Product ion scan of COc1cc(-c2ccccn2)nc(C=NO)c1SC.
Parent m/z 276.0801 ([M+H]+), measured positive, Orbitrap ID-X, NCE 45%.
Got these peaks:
strong (>30%): 244.0537
medium (5-30%): 210.0663 217.0431 258.0694 216.0353
weak (<5%): 243.0462 182.0714 276.0803 229.0312 212.0819 231.0587 242.0383 198.0661 215.0514
